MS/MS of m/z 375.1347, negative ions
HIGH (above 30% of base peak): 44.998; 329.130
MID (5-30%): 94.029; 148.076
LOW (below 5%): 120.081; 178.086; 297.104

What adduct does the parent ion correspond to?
[M+HCOO]-
Formula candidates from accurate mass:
C16H18F4N2O (+2.9 ppm), C15H29Cl2FS (+4.2 ppm), C18H19FN2O3 (-4.5 ppm); 30 CHNOPSFCl formulas within 5 ppm
Anyone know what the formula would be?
C18H19FN2O3
Unsaturation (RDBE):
10
Output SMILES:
COc1cc(=O)n2c(c1C(=O)NCc1ccc(F)cc1)CCCC2
Instrument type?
Orbitrap ID-X
Which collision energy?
NCE 15/20/60 merged
